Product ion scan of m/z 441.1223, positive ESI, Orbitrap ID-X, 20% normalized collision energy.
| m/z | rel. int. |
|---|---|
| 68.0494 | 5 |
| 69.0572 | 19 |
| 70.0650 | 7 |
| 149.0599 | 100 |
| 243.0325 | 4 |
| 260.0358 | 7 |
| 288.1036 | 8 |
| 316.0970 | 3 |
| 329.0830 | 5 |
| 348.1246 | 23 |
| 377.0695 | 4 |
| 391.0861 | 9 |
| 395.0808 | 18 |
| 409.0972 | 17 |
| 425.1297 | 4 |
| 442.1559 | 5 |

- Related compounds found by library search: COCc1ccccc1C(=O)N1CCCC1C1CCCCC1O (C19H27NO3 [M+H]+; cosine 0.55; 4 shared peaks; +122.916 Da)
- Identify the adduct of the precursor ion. [M+H]+
- Give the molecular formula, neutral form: C23H21ClN2O5
- Main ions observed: 395.0808 C21H16ClN2O4+; 348.1246 C21H18NO4+; 149.0599 C9H9O2+
- Assign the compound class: Alkaloids and derivatives / Harmala alkaloids
- Structure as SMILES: COC(=O)c1ccc(C2c3[nH]c4ccccc4c3CC(C(=O)OC)N2C(=O)CCl)cc1
- Identify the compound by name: RSL3
